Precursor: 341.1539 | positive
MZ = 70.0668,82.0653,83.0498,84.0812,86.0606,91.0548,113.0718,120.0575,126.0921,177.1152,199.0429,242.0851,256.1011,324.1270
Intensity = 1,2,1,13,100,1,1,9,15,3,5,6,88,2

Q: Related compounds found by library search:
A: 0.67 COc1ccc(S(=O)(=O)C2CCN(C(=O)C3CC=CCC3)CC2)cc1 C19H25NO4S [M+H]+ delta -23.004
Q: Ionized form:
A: [M+H]+
Q: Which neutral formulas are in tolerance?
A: C19H23F3S (-1.9 ppm), C18H26Cl2N2 (-2.0 ppm), C16H24N2O4S (+2.8 ppm); 61 CHNOPSFCl formulas within 10 ppm
Q: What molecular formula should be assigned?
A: C16H24N2O4S
Q: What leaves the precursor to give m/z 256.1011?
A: C4H7NO
Q: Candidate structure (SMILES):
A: CC1(C)CC(=O)NCCN1CCOc1cccc(S(C)(=O)=O)c1
Q: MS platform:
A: Bruker timsTOF Pro 2
Q: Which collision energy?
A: 40 eV
Q: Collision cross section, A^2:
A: 166.6
